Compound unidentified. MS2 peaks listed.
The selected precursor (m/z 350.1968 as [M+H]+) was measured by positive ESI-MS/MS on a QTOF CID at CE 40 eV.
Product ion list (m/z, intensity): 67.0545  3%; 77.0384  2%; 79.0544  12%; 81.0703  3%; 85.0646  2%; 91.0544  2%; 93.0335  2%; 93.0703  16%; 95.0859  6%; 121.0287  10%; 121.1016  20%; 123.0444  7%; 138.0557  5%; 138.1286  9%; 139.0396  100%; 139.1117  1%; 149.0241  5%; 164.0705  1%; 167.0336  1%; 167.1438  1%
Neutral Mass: 349.1889
Fragments: 139.0396 C7H7O3+, 138.1286 C9H16N+, 123.0444 C7H7O2+, 121.1016 C9H13+, 121.0287 C7H5O2+, 95.0859 C7H11+, 93.0703 C7H9+, 79.0544 C6H7+
Formula: C19H27NO5
Smiles: CCOC1CC(NC(=O)c2c(C)coc2CC(=O)O)C12CCCCC2
